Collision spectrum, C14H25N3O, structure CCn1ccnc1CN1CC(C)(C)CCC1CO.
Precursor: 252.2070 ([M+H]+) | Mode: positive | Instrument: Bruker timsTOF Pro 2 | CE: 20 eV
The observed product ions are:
mz_values: [97.0763, 109.0762, 156.1386, 252.2072]
intensity_values: [29, 38, 100, 41]
label: ["C5H9N2+", "C6H9N2+", "C9H18NO+", "C14H26N3O+"]
